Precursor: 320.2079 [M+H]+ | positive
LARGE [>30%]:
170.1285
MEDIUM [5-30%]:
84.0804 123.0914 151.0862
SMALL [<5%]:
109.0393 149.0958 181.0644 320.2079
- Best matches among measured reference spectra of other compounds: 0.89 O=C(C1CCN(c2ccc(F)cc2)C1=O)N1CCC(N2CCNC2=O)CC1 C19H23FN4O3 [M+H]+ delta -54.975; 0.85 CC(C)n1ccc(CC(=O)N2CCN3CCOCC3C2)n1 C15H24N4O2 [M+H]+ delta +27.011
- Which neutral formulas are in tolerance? C16H25N5O2 (-0.6 ppm), C11H26ClN9 (+2.0 ppm), C11H25F4N5O (+3.4 ppm), C15H29NO6 (+3.6 ppm); 6 CHNOPSFCl formulas within 5 ppm
- Proposed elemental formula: C16H25N5O2
- Assign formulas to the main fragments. 170.1285 C8H16N3O+; 151.0862 C8H11N2O+; 123.0914 C7H11N2+; 84.0804 C5H10N+
- Any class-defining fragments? 84.0804 = tetrahydropyridinium (piperidine type)
- Sum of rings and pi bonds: 7
- Propose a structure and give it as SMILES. CC(C)n1ccc(CC(=O)N2CCCC(N3CCNC3=O)C2)n1
- Instrument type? Orbitrap ID-X
- Which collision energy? 30% (normalized)
